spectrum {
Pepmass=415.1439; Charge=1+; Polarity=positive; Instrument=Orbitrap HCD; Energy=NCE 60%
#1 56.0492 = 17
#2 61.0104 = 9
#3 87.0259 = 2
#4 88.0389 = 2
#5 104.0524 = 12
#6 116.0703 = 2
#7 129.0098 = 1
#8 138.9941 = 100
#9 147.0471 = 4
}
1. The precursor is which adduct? [M+NH4]+
2. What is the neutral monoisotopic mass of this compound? 397.1096
3. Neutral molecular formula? C20H19N3O4S
